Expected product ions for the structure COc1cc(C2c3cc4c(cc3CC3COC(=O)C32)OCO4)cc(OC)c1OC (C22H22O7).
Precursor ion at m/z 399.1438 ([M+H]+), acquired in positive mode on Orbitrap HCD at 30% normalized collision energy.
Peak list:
Strong, > 30 % | 157.0646 [C11H9O+] 187.0753 [C12H11O2+] 231.0652 [C13H11O4+]
Medium, 5–30 % | 129.0698 [C10H9+] 173.0598 [C11H9O2+] 185.0596 [C12H9O2+] 213.0548 [C13H9O3+]
Weak, ≤ 5 % | 330.1101 [C18H18O6+]
